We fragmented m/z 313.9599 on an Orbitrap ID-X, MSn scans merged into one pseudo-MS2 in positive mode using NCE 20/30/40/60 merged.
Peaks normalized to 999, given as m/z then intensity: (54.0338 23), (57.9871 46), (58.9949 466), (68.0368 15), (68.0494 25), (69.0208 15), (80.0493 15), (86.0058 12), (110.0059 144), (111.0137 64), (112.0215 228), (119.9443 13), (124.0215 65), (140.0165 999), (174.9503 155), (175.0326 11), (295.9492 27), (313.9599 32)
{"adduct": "[M+H]+", "formula": "C10H8BrN3O2S", "fragments": "174.9503 C4H4BrN2O+, 140.0165 C6H6NOS+, 124.0215 C6H6NS+, 112.0215 C5H6NS+, 111.0137 C5H5NS+, 110.0059 C5H4NS+", "smiles": "Brc1cnc(OC2(c3nccs3)COC2)nc1"}
